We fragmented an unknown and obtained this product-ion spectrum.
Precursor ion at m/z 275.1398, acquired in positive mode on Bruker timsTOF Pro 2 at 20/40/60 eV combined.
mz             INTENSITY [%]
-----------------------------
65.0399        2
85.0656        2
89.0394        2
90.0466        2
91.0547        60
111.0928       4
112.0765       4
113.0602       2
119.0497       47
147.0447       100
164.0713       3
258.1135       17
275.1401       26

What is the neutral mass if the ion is [M+H]+? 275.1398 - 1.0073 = 274.1325 Da.
10 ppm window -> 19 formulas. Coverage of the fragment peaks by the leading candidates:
C15H18N2O3 +2.8 ppm, 97%
C9H19N6O2P +6.6 ppm, 50%
C8H15FN8O2 +8.5 ppm, 91%
Looks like C15H18N2O3 is the answer: fragments fit, +2.8 ppm, RDBE 8.
Key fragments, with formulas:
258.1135 C15H16NO3+, loss of ammonia (H3N)
147.0447 C9H7O2+, loss of C6H12N2O
119.0497 C8H7O+, loss of C7H12N2O2
112.0765 C6H10NO+, loss of C9H9NO2
91.0547 C7H7+, loss of C8H12N2O3; benzyl/tropylium
Structure: CC1NC(=O)CCC1NC(=O)c1ccc2c(c1)COC2 (C15H18N2O3).
